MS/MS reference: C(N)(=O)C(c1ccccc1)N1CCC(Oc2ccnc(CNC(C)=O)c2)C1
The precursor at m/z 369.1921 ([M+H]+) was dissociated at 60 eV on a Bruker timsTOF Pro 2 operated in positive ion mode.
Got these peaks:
strong (>30%): 106.065 [C7H8N+] 158.096 [C11H12N+]
medium (5-30%): 79.054 [C6H7+] 108.045 [C6H6NO+] 125.071 [C6H9N2O+] 131.086 [C10H11+] 91.055 [C7H7+] 70.065 [C4H8N+] 134.060 [C8H8NO+]
weak (<5%): 77.038 [C6H5+] 104.050 [C7H6N+] 129.070 [C10H9+] 115.055 [C9H7+]
